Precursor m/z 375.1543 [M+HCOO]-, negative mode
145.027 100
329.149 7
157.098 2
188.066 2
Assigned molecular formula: C16H21F3N2O2. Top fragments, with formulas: 329.149 C16H20F3N2O2-; 145.027 C7H4F3-. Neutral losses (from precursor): CH2O2 (formic acid from the adduct) to 329.149. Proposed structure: CC(NC(=O)NCC1CCOCC1)c1ccc(C(F)(F)F)cc1. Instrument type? Bruker timsTOF Pro 2. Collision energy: 40 eV. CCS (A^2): 201.6.
